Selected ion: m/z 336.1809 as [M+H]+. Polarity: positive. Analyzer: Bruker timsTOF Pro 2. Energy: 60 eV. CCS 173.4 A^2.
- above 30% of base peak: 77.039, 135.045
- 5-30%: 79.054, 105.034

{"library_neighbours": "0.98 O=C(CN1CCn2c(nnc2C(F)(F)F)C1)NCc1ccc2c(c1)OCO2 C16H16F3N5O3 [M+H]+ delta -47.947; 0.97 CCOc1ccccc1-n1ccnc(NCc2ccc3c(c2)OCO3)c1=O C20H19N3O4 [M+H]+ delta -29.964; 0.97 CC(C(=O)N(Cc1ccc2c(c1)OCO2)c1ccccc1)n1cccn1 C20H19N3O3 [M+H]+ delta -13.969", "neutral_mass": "335.1733", "formula": "C18H25NO5", "precursor_ion": "C18H26NO5+", "smiles": "OC(COCc1ccc2c(c1)OCO2)CN1CCOCC12CCC2"}
